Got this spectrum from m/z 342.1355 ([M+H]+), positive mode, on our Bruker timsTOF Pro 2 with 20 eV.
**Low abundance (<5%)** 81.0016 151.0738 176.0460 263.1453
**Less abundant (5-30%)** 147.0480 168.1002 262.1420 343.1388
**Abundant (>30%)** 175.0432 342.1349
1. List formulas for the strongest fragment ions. 262.1420 C13H19F3NO+, 175.0432 C7H11O3S+, 168.1002 C7H13F3N+, 151.0738 C7H10F3+, 147.0480 C6H11O2S+
2. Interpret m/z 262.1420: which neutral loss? CH4O2S
3. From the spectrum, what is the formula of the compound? C14H22F3NO3S
4. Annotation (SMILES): CS(=O)(=O)CC1(CC(=O)NC2CCC(C(F)(F)F)CC2)CC1
